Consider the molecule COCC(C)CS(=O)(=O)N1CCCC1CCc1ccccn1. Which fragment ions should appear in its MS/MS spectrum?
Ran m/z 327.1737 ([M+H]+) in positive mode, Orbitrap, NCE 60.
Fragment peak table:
ProductMz|Rel. Int.
45.033|0.63
55.054|0.85
84.080|0.16
85.064|0.15
87.080|0.23
91.054|0.10
93.057|0.55
94.065|0.10
106.065|0.14
117.057|0.12
118.065|0.32
119.073|0.13
119.085|1.00
130.064|0.09
131.073|0.10
132.080|0.31
133.088|0.13
144.062|0.12
160.112|0.20
